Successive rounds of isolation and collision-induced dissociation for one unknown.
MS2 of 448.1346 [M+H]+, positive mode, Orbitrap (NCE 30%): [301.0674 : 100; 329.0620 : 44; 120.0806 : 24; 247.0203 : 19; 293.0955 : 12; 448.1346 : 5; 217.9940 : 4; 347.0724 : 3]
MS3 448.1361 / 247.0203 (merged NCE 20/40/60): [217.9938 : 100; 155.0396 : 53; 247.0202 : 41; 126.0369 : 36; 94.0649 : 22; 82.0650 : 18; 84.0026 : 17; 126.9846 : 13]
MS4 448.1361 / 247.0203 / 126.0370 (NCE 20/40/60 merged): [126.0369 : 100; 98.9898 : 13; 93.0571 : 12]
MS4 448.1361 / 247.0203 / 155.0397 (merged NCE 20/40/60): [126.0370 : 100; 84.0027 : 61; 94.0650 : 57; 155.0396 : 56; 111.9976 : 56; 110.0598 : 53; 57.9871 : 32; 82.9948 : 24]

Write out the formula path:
C21H26N3O4S2+, minus C13H15NO gives C8H11N2O3S2+, minus C2H3NO3S gives C6H8NS+
C21H26N3O4S2+, minus C13H15NO gives C8H11N2O3S2+, minus CH2NO2S gives C7H9NOS+
Q: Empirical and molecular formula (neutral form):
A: C21H25N3O4S2
Q: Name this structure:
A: 5-{[4-(2,3-DIHYDRO-1H-INDOLE-1-CARBONYL)PIPERIDIN-1-YL]SULFONYL}-N,N-DIMETHYLTHIOPHENE-3-CARBOXAMIDE
Q: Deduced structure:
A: CN(C)C(=O)c1csc(S(=O)(=O)N2CCC(C(=O)N3CCc4ccccc43)CC2)c1
